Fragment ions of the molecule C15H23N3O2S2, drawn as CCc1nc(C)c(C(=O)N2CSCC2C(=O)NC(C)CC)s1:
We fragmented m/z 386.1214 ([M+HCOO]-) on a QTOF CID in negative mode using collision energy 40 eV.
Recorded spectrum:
<pre>
(70.997, 11%)
(126.038, 20%)
(158.065, 99%)
(167.082, 100%)
(179.026, 5%)
(213.017, 12%)
(294.128, 9%)
</pre>
CCS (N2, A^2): 183.7
